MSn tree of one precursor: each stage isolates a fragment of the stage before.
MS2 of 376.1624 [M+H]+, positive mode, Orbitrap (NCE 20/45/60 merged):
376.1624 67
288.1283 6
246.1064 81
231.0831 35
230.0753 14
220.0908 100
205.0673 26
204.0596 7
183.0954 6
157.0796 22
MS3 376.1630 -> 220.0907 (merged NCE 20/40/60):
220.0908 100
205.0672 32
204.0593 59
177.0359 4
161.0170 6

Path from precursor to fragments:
C18H26N5S2+ -(C7H12N2S)-> C11H14N3S+
formula: C18H25N5S2
smiles: CC1(C)CN=C(N2CCN(c3ncnc4sc(C(C)C)cc34)CC2)S1
name: MI-3
